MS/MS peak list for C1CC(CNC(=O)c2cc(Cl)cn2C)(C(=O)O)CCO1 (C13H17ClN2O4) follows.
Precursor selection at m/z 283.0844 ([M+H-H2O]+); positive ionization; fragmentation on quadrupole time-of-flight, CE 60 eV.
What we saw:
72.983	5
78.034	54
79.042	21
87.000	61
111.997	3
114.011	49
142.006	100
